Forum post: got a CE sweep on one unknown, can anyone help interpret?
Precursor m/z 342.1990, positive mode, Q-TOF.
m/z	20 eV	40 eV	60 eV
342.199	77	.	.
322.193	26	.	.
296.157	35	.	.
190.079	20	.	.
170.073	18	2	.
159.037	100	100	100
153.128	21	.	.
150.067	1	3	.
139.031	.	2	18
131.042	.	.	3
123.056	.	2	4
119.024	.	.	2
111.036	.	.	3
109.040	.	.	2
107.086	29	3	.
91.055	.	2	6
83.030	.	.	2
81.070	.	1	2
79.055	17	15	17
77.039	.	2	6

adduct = [M+H]+
fragments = 322.193 C17H25FN3O2+; 296.157 C15H20F2N3O+; 190.079 C7H10F2N3O+; 159.037 C6H5F2N2O+; 153.128 C10H17O+; 139.031 C6H4FN2O+
formula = C17H25F2N3O2
smiles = CCOC1CC(N(C)C(=O)c2cnn(C)c2C(F)F)C12CCCC2
